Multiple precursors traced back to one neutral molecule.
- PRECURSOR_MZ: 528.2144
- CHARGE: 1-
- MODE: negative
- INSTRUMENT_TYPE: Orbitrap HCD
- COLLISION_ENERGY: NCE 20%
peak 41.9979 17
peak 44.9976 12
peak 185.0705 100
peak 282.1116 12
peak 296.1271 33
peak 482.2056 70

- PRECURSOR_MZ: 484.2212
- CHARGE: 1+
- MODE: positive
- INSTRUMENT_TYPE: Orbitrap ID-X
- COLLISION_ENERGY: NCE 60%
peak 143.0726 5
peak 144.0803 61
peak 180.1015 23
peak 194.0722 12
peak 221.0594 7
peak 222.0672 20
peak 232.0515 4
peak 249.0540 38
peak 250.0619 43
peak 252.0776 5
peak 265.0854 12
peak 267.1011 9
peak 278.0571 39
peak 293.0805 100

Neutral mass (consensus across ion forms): 483.2162 from 528.2144 as [M+HCOO]-; 483.2139 from 484.2212 as [M+H]+
{"formula": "C29H29N3O4", "fragments": "from the [M+H]+ precursor, 293.0805 C18H13O4+, 265.0854 C17H13O3+, 249.0540 C16H9O3+, 180.1015 C10H14NO2+, 144.0803 C10H10N+", "smiles": "COc1ccc(C2C(C(=O)NCCc3c[nH]c4ccccc34)c3ccccc3C(=O)N2C)cc1OC"}
